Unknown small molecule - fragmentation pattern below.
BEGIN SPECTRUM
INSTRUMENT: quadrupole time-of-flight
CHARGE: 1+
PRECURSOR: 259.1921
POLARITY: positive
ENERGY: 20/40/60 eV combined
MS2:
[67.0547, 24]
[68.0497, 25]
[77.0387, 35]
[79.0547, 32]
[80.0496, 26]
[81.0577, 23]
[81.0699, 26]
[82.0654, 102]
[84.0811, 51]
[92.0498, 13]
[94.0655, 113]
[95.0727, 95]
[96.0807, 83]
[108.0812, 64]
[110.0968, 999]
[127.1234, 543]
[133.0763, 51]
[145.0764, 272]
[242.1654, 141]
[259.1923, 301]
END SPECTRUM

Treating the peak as [M+H]+ leaves a neutral of 259.1921 - 1.0073 = 258.1848 Da.
We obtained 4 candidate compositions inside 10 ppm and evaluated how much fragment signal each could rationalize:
C15H22N4 +1.5 ppm, 97%
C12H23FN4O -3.0 ppm, 81%
C14H27ClN2 -5.6 ppm, 69%
C14H26O4 +6.6 ppm, 2%
Record: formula C15H22N4; mass accuracy +1.5 ppm; RDBE 7; chosen by fragment support.
Here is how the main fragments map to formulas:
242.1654 C15H20N3+, loss of ammonia (H3N)
145.0764 C9H9N2+, loss of C6H14N2
127.1234 C7H15N2+, loss of C8H8N2
110.0968 C7H12N+, loss of C8H11N3
95.0727 C6H9N+, loss of C9H14N3
94.0655 C6H8N+, loss of C9H15N3
82.0654 C5H8N+, loss of C10H15N3
Which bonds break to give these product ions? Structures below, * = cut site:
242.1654 *CC1CCN(Cc2nc3ccccc3n2C)CC1
145.0764 *Cc1nc2ccccc2n1C
127.1234 *CN1CCC(CN)CC1
110.0968 *CC1CCN(C*)CC1
Identified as 1-{1-[(1-methyl-1H-1,3-benzodiazol-2-yl)methyl]piperidin-4-yl}methanamine (C15H22N4); SMILES: Cn1c(CN2CCC(CN)CC2)nc2ccccc21
